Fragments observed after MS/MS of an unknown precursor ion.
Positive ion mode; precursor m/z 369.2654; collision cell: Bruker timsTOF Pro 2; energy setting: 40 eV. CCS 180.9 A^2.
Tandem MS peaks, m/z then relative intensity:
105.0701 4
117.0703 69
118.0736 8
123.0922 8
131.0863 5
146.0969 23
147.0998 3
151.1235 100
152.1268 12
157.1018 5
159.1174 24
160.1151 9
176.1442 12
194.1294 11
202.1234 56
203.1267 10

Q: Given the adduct [M+H]+, what is the neutral mass? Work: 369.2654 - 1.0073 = 368.2581 Da.
Mass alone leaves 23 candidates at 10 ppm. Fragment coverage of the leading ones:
C22H32N4O +1.4 ppm, 88%
C19H33FN4O2 -1.7 ppm, 71%
C20H37N2O2P -3.1 ppm, 68%
C15H29FN10 +5.6 ppm, 70%
C19H36N4OS -7.8 ppm, 71%
Going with C22H32N4O here - most fragments fit it, +1.4 ppm off, RDBE 9.
Interpretation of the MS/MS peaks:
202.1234 C13H16NO+, loss of C9H17N3
194.1294 C10H16N3O+, loss of C12H17N
176.1442 C12H18N+, loss of C10H15N3O
159.1174 C12H15+, loss of C10H18N4O
151.1235 C9H15N2+, loss of C13H18N2O
146.0969 C10H12N+, loss of C12H21N3O
117.0703 C9H9+, loss of C13H24N4O
In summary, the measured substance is Cc1nn(C)c(C)c1CC(C)NC(=O)N1CCc2ccccc2C(C)(C)C1, of composition C22H32N4O.
